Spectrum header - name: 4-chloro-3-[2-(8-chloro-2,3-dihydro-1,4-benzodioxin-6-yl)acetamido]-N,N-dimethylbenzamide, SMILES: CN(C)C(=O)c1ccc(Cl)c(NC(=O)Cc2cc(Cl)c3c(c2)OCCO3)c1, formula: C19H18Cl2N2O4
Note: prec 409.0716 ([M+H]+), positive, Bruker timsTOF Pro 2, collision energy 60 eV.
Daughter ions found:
91.055 <8>
126.011 <12>
154.007 <11>
155.027 <17>
157.006 <26>
165.011 <9>
183.022 <100>
300.043 <7>
